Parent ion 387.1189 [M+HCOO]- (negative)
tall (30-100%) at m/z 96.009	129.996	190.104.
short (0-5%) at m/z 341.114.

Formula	C16H20F2N2O2S
Smiles	NC(=O)CSCC(=O)NCC1(c2c(F)cccc2F)CCCC1
Instrument	Bruker timsTOF Pro 2
Collision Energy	stepped 20/40/60 eV
Ccs	181.5
